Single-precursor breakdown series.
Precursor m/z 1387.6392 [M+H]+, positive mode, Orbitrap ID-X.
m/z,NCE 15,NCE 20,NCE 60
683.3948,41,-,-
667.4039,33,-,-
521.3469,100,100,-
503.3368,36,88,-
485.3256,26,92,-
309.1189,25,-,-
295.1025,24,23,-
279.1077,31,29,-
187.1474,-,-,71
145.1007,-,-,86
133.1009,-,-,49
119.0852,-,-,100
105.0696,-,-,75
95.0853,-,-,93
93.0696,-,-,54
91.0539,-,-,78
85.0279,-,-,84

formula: C63H102O33
class: Prenol lipids
smiles: CC1OC(OC2C(OC(=O)C34CCC(C)(C)CC3C3=CCC5C6(C)CC(O)C(OC7OC(COC8OC(CO)C(O)C(O)C8O)C(O)C(O)C7O)C(CO)(CO)C6CCC5(C)C3(C)CC4O)OCC(O)C2O)C(O)C(O)C1OC1OCC(O)C(OC2OCC(O)(CO)C2O)C1O
name: platycodin D3
reported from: Platycodon grandiflorus
